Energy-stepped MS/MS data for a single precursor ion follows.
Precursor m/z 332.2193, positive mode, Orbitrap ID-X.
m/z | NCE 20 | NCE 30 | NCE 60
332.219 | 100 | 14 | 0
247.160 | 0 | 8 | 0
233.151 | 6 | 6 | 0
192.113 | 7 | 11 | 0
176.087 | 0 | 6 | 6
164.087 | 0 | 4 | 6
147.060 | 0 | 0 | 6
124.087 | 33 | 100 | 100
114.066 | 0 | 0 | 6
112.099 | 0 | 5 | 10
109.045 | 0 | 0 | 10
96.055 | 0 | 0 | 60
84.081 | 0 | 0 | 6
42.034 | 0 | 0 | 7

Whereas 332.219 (C16H26N7O+) is the most intense fragment under gentle conditions, 124.087 (C6H10N3+) prevails under harsh ones.
Adduct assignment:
[M+H]+
Neutral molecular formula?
C16H25N7O
Structure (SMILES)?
CCn1nc(C)c(CNCC2CCC(c3nc(C4CC4)n[nH]3)O2)n1
